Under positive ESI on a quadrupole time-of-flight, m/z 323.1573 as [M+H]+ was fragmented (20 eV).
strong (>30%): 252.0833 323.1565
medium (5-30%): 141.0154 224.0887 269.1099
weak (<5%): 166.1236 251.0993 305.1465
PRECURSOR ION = C17H21F2N2O2+
FRAGMENTS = 252.0833 C13H12F2NO2+, 224.0887 C12H12F2NO+, 141.0154 C7H3F2O+
FORMULA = C17H20F2N2O2
SMILES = O=C(NCC1CC1)C1CCCN(C(=O)c2cc(F)cc(F)c2)C1
